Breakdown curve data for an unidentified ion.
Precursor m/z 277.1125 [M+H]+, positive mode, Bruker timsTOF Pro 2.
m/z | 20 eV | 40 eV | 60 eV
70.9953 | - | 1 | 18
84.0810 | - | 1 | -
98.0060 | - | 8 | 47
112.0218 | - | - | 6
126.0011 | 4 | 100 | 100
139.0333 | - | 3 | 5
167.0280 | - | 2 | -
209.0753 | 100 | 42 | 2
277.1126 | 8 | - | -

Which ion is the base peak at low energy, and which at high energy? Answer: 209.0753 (C10H13N2OS+) and 126.0011 (C5H4NOS+), respectively.
fragments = 209.0753 C10H13N2OS+, 126.0011 C5H4NOS+, 98.0060 C4H4NS+
formula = C13H16N4OS
smiles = Cc1ncsc1C(=O)N1CCCC1Cn1cccn1
